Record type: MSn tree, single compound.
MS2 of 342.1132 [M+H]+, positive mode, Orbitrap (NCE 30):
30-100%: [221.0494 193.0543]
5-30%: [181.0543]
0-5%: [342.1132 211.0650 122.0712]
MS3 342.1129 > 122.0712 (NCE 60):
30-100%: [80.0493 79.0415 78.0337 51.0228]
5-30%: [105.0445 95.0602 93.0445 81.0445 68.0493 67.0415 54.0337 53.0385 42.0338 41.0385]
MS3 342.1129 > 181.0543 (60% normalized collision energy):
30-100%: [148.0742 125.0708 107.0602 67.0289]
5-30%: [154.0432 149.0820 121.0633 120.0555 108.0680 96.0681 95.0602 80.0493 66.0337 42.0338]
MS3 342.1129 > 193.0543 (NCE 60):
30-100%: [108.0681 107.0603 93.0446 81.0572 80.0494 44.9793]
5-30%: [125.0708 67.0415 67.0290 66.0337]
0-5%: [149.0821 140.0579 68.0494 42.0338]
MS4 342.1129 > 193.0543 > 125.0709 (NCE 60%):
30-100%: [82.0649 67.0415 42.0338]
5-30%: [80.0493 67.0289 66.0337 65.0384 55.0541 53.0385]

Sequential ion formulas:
C15H16N7OS+ -(C9H8N4OS)-> C6H8N3+
C15H16N7OS+ -(C8H7N3O)-> C7H9N4S+
C15H16N7OS+ -(C7H7N3O)-> C8H9N4S+
Formula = C15H15N7OS
Smiles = Cc1cc(C)n2nc(SCC(=O)NN=Cc3cccnc3)nc2n1
Name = 2-[(5,7-dimethyl[1,2,4]triazolo[1,5-a]pyrimidin-2-yl)sulfanyl]-N'-(3-pyridinylmethylene)acetohydrazide
